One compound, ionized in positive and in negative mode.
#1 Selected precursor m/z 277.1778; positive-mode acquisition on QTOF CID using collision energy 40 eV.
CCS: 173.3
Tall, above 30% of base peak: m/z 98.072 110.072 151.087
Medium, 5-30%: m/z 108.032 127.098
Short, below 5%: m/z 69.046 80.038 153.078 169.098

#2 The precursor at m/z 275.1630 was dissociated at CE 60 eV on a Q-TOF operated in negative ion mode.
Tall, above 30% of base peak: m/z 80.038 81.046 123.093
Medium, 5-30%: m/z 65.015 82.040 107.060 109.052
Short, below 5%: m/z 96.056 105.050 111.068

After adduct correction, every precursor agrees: 276.1705 from 277.1778 as [M+H]+; 276.1703 from 275.1630 as [M-H]-.
Formula	C13H20N6O
Fragments	from the [M+H]+ precursor, 151.087 C8H11N2O+; 127.098 C5H11N4+; 110.072 C5H8N3+; 98.072 C4H8N3+
Smiles	Cc1nnc(CNC(=O)c2cc(CC(C)C)n[nH]2)n1C
